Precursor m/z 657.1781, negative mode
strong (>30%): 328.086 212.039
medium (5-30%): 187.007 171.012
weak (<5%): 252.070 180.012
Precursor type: [2M-H]-. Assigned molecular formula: C14H19NO6S. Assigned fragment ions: 328.086 C14H18NO6S-; 212.039 C9H10NO3S-; 187.007 C7H7O4S-. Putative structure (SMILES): COc1ccccc1S(=O)(=O)N1CC(C)(C)OCC1C(=O)O. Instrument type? Bruker timsTOF Pro 2. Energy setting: 40 eV. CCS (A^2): 234.4.
